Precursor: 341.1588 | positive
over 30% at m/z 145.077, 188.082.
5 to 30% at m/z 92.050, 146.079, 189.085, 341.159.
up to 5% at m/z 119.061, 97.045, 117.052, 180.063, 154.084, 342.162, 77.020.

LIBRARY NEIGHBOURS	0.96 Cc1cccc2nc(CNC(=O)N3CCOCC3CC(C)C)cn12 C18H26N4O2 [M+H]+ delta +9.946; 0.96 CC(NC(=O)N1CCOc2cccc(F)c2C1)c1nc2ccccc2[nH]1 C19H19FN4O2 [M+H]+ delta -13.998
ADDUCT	[M+H]+
NEUTRAL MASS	340.1511
CANDIDATE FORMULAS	C16H19F3N4O (+1.3 ppm), C12H21N8O2P (-2.9 ppm), C21H24O2S (+5.4 ppm), C14H27ClFN2O2P (+9.6 ppm); 53 CHNOPSFCl formulas within 10 ppm
FORMULA	C16H19F3N4O
SMILES	c1cccc2nc(C(C)NC(=O)N3CCCC(C(F)(F)F)C3)[nH]c12
NAME	N-[1-(1H-1,3-benzodiazol-2-yl)ethyl]-3-(trifluoromethyl)piperidine-1-carboxamide
INSTRUMENT	Bruker timsTOF Pro 2
COLLISION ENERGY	20/40/60 eV combined
CCS	176.0
